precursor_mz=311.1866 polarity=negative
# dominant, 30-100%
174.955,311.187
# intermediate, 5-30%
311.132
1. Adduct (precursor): [M-H]-
2. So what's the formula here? C18H24N4O
3. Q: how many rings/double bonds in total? 9
4. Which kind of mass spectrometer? Orbitrap ID-X
5. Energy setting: 20% (normalized)
